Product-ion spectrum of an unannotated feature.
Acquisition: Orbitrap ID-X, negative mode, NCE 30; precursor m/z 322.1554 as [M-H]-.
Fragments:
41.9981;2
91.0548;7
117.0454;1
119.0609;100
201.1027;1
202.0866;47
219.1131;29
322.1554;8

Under [M-H]-, neutral M equals 322.1554 + 1.0073 = 323.1627 Da.
Formula: C19H21N3O2, -2.2 ppm, RDBE 11 (one of 13 candidates at 5 ppm).
Identify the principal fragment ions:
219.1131 C12H15N2O2-, loss of C7H5N
202.0866 C12H12NO2-, loss of C7H8N2
119.0609 C7H7N2-, loss of C12H13NO2
Product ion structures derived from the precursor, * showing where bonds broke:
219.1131 *NC(=O)C(NC(=O)c1ccccc1)C(C)C
202.0866 *C(=O)C(NC(=O)c1ccccc1)C(C)C
119.0609 *NN=Cc1ccccc1
In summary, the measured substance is c1(C(=O)NC(C(=O)NN=Cc2ccccc2)C(C)C)ccccc1, of composition C19H21N3O2.
